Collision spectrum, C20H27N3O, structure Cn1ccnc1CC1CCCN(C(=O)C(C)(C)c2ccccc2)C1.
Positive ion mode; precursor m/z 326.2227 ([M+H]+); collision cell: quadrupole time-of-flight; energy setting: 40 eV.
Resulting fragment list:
91.0546 35
119.0862 100 C9H11+
121.0765 3 C7H9N2+
136.1002 2 C8H12N2+
163.1240 5 C10H15N2+
180.1506 64 C10H18N3+
326.2231 30 C20H28N3O+
Collision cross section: 179.2
